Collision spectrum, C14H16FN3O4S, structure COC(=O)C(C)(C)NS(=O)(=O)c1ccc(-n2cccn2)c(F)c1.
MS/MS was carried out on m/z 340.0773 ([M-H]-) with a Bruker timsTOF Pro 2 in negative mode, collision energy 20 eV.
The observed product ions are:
S [30-100%]: 175.0684	280.0569 [C12H11FN3O2S-]	308.0518 [C13H11FN3O3S-]	340.0788 [C14H15FN3O4S-]. M [5-30%]: 216.0946	244.0895	253.0452 [C11H10FN2O2S-]. W [0-5%]: 229.0664.
